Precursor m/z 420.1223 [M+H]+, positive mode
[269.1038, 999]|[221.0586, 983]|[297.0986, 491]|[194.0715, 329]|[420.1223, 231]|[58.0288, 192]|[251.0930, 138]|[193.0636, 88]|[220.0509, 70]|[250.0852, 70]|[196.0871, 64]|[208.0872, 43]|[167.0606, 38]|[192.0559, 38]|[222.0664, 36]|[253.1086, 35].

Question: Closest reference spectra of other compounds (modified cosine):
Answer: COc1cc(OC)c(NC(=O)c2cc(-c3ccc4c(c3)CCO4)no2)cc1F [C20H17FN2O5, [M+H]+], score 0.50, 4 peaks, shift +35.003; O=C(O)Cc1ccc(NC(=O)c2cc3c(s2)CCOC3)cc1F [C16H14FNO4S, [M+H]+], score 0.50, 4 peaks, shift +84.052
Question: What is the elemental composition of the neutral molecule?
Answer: C22H18ClN5O2
Question: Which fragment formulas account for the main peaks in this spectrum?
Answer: 251.0930 C14H11N4O+, 222.0664 C13H8N3O+, 220.0509 C13H6N3O+, 208.0872 C13H10N3+, 196.0871 C12H10N3+, 194.0715 C12H8N3+, 192.0559 C12H6N3+, 58.0288 C2H4NO+
Question: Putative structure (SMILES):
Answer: CNC(=O)c1ccc(-c2cnc3cnc(C(=O)N(C)c4ccc(Cl)cc4)cn23)cc1
Question: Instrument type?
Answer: Orbitrap ID-X
Question: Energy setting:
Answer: stepped or merged NCE 20/45/60
